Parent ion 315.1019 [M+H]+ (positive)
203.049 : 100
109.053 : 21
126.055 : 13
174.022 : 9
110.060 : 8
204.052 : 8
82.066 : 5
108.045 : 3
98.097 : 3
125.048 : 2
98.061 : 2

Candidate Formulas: C13H18N2O5S (+3.1 ppm), C7H16F5N4O2P (+4.8 ppm), C8H19ClN6O3S (+5.8 ppm), C10H22N2O5S2 (-7.6 ppm); 61 CHNOPSFCl formulas within 10 ppm
Formula: C13H18N2O5S
Smiles: COc1cncc(S(=O)(=O)N(C)C2(C(=O)O)CCCC2)c1
Instrument: Bruker timsTOF Pro 2
Collision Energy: 40 eV
Ccs: 167.1
